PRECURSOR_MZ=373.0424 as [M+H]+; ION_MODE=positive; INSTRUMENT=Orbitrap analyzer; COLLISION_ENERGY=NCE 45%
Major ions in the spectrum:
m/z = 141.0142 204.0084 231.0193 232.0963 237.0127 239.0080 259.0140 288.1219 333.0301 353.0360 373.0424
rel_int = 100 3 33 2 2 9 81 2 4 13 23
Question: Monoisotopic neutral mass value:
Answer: 372.0356
Question: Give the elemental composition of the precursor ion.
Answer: C16H10F5N2OS+
Question: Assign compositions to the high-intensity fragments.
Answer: 259.0140 C13H5F2N2S+, 231.0193 C9H6F3N2S+, 141.0142 C7H3F2O+
Question: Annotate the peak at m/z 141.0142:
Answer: C7H3F2O+
Question: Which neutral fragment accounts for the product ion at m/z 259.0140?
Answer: C3H5F3O
Question: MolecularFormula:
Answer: C16H9F5N2OS
Question: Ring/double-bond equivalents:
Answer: 11
Question: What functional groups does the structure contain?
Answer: ketone, aniline nitrogen, benzene ring, pyridine, thiophene, trifluoromethyl, aryl fluoride
Question: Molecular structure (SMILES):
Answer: Cc1cc(C(F)(F)F)nc2sc(C(=O)c3ccc(F)cc3F)c(N)c12
